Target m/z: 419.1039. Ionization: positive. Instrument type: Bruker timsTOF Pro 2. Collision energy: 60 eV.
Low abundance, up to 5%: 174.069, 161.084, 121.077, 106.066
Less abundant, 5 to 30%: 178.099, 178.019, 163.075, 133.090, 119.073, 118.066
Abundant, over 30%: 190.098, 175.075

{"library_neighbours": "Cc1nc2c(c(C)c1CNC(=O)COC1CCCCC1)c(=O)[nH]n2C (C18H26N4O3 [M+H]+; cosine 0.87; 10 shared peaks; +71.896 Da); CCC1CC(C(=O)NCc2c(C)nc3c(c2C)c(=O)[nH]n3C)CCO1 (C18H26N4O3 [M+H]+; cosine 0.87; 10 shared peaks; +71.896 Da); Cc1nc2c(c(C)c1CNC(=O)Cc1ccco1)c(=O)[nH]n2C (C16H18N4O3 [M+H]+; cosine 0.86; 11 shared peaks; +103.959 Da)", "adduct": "[M+H]+", "neutral_mass": "418.0963", "formula": "C20H20Cl2N4O2", "smiles": "Cc1nc2c(c(C)c1CNC(=O)C1CC1c1ccc(Cl)c(Cl)c1)c(=O)[nH]n2C"}
